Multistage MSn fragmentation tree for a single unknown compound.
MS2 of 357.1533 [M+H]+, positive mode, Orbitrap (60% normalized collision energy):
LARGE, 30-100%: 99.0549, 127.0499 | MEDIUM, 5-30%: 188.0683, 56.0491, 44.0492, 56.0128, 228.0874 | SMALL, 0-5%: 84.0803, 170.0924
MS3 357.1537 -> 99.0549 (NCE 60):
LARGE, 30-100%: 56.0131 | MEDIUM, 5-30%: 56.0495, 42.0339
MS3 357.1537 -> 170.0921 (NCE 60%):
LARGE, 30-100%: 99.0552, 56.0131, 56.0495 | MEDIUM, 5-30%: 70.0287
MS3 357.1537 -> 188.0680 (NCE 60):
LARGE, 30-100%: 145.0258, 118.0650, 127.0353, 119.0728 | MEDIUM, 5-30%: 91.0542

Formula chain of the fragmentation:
C16H20F3N4O2+ -(C12H13F3N2O)-> C4H7N2O+
C16H20F3N4O2+ -(C9H8F3N)-> C7H12N3O2+
C16H20F3N4O2+ -(C7H11N3O2)-> C9H9F3N+
Q: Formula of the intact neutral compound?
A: C16H19F3N4O2
Q: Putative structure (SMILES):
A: C1CN(c2cccc(C(F)(F)F)c2)CCN1CCN1C(=O)CNC1=O
